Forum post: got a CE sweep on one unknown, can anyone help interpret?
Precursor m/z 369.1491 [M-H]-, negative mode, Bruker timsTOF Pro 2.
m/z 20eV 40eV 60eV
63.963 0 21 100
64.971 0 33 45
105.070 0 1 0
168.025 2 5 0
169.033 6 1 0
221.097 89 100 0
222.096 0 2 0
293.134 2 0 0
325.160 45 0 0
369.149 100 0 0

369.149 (C17H25N2O5S-) rules the low-energy spectrum, and 63.963 (O2S-) rules the high-energy one.
{"fragments": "325.160 C16H25N2O3S-; 64.971 HO2S-; 63.963 O2S-", "formula": "C17H26N2O5S", "smiles": "S(=O)(=O)(c1cc(C(=O)O)c(C)cc1C)N(C)CC1CC(OC)CN1C", "name": "5-({[(2S,4S)-4-methoxy-1-methylpyrrolidin-2-yl]methyl}(methyl)sulfamoyl)-2,4-dimethylbenzoic acid"}
